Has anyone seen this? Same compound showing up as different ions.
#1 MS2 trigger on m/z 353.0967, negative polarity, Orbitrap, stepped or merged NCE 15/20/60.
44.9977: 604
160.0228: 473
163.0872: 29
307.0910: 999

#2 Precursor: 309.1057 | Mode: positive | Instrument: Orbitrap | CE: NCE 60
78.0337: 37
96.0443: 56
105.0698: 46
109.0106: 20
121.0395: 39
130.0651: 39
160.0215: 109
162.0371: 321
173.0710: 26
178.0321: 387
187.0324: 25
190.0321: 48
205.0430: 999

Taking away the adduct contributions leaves 308.0985 from 353.0967 as [M+HCOO]-; 308.0984 from 309.1057 as [M+H]+.
1. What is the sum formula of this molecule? C18H16N2OS
2. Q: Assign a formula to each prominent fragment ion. from the [M+HCOO]- precursor, 307.0910 C18H15N2OS-; 160.0228 C9H6NS-
3. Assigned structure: CC(NC(=O)c1ccc(-c2cccs2)nc1)c1ccccc1
4. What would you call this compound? N-(1-PHENYLETHYL)-6-(THIOPHEN-2-YL)PYRIDINE-3-CARBOXAMIDE
